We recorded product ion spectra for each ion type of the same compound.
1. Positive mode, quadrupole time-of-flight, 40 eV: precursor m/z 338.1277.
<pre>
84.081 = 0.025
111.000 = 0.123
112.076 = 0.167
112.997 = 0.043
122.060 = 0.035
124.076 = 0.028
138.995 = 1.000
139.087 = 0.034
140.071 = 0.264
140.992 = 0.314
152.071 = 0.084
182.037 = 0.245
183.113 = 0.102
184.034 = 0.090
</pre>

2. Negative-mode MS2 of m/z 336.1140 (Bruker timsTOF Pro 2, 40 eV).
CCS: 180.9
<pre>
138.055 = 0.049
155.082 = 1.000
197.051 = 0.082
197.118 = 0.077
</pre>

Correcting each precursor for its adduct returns 337.1204 from 338.1277 as [M+H]+; 337.1213 from 336.1140 as [M-H]-.
{"formula": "C16H20ClN3O3", "fragments": "from the [M+H]+ precursor, 182.037 C9H9ClNO+; 140.071 C7H10NO2+; 138.995 C7H4ClO+; 112.076 C6H10NO+; 111.000 C6H4Cl+", "smiles": "CN1CCC(C(=O)NCCNC(=O)c2ccccc2Cl)CC1=O"}
